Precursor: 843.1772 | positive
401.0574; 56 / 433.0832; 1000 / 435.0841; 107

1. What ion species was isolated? [2M+Na]+
2. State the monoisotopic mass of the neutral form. 410.0936
3. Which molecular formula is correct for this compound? C21H18N2O5S
4. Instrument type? Bruker timsTOF Pro 2
5. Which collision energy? 60 eV
6. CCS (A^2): 276.4
